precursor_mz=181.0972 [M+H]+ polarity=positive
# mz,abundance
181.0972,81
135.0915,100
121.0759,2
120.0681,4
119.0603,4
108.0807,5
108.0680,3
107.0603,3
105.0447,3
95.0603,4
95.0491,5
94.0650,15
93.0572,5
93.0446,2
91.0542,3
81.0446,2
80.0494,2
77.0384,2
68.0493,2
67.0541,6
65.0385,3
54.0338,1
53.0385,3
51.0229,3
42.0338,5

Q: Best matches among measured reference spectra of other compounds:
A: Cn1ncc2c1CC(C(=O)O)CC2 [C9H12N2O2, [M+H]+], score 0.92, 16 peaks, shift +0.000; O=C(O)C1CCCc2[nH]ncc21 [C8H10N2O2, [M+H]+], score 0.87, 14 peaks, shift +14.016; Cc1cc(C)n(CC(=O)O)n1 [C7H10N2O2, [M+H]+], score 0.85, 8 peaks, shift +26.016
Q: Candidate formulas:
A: C9H12N2O2 (+0.3 ppm)
Q: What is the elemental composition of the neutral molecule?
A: C9H12N2O2
Q: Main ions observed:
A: 135.0915 C8H11N2+, 94.0650 C6H8N+, 67.0541 C5H7+
Q: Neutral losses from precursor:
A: CH2O2 (formic acid (or H2O + CO)) to 135.0915
Q: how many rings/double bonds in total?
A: 5
Q: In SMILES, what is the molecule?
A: n1c2c(cn1C)C(C(=O)O)CCC2
Q: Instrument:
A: Orbitrap ID-X, MSn scans merged into one pseudo-MS2
Q: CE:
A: stepped or merged NCE 20/30/40/45/60
